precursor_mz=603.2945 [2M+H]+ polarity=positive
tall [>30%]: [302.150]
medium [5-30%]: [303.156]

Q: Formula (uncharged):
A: C16H19N3O3
Q: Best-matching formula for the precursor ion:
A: C32H39N6O6+
Q: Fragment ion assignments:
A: 302.150 C16H20N3O3+
Q: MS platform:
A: Bruker timsTOF Pro 2
Q: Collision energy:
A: 20 eV
Q: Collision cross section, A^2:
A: 233.7
